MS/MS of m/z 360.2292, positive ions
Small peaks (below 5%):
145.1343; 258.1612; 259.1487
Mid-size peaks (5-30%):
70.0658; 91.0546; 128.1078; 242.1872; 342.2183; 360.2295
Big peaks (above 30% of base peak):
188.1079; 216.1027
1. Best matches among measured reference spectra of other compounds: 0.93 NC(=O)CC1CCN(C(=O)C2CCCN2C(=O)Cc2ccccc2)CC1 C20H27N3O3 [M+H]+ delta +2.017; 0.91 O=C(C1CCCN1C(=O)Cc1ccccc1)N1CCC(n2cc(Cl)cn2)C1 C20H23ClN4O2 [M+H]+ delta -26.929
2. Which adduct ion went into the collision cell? [M+H]+
3. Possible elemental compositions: C20H29N3O3 (+2.9 ppm), C20H29F4N (-4.7 ppm), C15H27F2N7O (-7.2 ppm); 27 CHNOPSFCl formulas within 10 ppm
4. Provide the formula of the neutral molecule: C20H29N3O3
5. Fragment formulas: 216.1027 C13H14NO2+; 188.1079 C12H14NO+; 70.0658 C4H8N+
6. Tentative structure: c1cccc(CC(=O)N2CCCC2C(=O)NCCNC(=O)C(C)(C)C)c1
7. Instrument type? Bruker timsTOF Pro 2
8. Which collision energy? stepped 20/40/60 eV
